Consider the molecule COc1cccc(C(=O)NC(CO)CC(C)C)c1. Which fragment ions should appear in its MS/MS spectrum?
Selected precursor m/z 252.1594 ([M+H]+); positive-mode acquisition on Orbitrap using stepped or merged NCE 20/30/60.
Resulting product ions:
strong (>30%): 95.049 125.059 135.044
medium (5-30%): 55.054 79.054 83.085 92.025 100.112 252.159
weak (<5%): 53.038 109.064 235.133
